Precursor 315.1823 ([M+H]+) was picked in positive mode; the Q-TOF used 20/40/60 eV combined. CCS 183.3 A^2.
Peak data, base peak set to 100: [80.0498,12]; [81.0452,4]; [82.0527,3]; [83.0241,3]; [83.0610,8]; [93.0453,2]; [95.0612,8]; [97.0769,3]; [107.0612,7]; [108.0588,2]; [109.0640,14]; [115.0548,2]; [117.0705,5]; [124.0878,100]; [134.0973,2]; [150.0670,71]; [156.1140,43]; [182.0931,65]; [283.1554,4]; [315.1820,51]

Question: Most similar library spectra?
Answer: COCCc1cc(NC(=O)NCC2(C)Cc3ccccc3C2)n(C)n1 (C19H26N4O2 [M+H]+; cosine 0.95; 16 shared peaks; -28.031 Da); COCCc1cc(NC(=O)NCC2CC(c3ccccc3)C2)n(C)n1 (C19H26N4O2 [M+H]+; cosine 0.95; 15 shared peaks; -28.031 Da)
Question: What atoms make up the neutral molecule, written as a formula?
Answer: C17H22N4O2
Question: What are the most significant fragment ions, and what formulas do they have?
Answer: 182.0931 C8H12N3O2+; 156.1140 C7H14N3O+; 150.0670 C7H8N3O+; 124.0878 C6H10N3+; 80.0498 C5H6N+
Question: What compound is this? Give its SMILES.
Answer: COCCc1cc(NC(=O)NC2Cc3ccccc3C2)n(C)n1
